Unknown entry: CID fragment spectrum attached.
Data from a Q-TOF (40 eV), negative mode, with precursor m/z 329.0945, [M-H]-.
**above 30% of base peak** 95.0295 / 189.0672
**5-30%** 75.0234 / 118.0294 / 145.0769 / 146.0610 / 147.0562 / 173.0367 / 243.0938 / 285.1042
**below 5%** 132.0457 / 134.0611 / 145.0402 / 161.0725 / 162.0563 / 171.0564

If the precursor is [M-H]-, then M = 329.0945 + 1.0073 = 330.1018 Da.
77 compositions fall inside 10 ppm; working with C17H15FN2O4 (+0.6 ppm; RDBE 11).
Candidate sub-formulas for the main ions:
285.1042 C16H14FN2O2-, loss of carbon dioxide (CO2)
189.0672 C10H9N2O2-, loss of C7H5FO2
147.0562 C8H7N2O-, loss of C9H7FO3
145.0769 C9H9N2-, loss of C8H5FO4
118.0294 C7H4NO-, loss of C10H10FNO3
95.0295 C6H4F-, loss of C11H10N2O4
75.0234 C6H3-, loss of C11H11FN2O4
Compound: O=C(O)CC(=O)NCc1cccc(NC(=O)c2cccc(F)c2)c1; Formula: C17H15FN2O4
